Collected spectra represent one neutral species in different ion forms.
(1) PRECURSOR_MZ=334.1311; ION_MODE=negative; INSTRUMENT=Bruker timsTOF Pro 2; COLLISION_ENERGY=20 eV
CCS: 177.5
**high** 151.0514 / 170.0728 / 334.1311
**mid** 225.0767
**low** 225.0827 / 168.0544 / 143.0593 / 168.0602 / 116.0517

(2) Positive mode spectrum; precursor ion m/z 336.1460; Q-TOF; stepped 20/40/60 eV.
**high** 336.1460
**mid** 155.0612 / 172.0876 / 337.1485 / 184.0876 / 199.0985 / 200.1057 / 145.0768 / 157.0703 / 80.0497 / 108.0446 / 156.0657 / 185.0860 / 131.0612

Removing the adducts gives 335.1384 from 334.1311 as [M-H]-, 335.1387 from 336.1460 as [M+H]+.
1. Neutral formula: C18H17N5O2
2. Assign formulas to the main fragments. from the [M+H]+ precursor, 199.0985 C11H11N4+; 184.0876 C11H10N3+; 172.0876 C10H10N3+; 155.0612 C10H7N2+; 145.0768 C9H9N2+
3. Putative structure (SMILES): O=C(c1ocnc1C1CC1)N1CCc2nc[nH]c2C1c1cccnc1
